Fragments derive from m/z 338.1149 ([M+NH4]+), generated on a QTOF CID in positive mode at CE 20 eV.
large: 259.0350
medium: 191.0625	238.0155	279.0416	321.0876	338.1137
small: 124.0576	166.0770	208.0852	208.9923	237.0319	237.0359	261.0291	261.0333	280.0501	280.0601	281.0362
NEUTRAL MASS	320.0806
NEUTRAL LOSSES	H3N (ammonia from the adduct) to 321.0876
FORMULA	C13H15F3N2O2S
SMILES	S(=O)(=O)(c1ccc(C(F)(F)F)cc1)N(CCC#N)C(C)C
